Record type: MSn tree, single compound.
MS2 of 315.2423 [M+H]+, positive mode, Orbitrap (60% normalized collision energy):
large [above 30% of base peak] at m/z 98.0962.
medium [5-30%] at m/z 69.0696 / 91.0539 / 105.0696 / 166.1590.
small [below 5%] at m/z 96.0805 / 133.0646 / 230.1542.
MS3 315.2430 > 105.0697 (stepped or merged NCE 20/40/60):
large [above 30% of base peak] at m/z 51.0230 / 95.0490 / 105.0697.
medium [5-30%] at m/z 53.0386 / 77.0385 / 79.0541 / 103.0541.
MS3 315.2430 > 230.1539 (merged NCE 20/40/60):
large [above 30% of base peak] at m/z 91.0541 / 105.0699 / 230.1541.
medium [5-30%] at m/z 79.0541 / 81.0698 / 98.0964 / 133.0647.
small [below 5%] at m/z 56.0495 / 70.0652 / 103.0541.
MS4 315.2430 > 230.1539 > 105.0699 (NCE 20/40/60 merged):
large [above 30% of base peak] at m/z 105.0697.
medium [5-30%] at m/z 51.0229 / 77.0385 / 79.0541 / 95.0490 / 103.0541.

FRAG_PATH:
C20H31N2O+ -(C12H22N2O)-> C8H9+
C20H31N2O+ -(C5H11N)-> C15H20NO+ -(C7H11NO)-> C8H9+
So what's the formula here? C20H30N2O. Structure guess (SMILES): O=C(CCc1ccccc1)NCC1CCN(C2CCCC2)CC1.
